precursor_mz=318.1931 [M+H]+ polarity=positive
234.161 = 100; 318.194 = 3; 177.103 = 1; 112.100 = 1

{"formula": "C16H23N5O2", "precursor_ion": "C16H24N5O2+", "fragments": "234.161 C13H20N3O+", "smiles": "COc1cc(CN2CCN(C(C)c3nc(C)no3)CC2)ccn1", "instrument": "Bruker timsTOF Pro 2", "collision_energy": "20 eV", "ccs": "178.4"}
